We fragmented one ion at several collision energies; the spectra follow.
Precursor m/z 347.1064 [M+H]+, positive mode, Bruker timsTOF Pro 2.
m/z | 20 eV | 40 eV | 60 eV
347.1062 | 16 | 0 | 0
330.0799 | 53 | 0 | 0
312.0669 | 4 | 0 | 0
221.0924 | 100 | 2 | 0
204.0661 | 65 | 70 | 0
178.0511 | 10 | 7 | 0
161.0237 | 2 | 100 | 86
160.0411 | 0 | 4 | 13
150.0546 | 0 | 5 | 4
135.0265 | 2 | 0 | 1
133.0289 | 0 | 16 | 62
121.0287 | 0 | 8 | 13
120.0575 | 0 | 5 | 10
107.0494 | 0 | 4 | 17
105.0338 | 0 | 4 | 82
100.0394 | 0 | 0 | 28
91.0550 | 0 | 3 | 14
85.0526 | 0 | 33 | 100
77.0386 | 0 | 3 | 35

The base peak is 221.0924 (C11H13N2O3+) when the collision energy is low and 85.0526 (C4H7NO+) when it is high.
FRAGMENTS: 330.0799 C17H16NO4S+, 221.0924 C11H13N2O3+, 204.0661 C11H10NO3+, 178.0511 C9H8NO3+, 161.0237 C9H5O3+, 133.0289 C8H5O2+, 121.0287 C7H5O2+, 107.0494 C7H7O+
FORMULA: C17H18N2O4S
SMILES: NC(=O)c1cccc(OCC(=O)NCCS(=O)c2ccccc2)c1
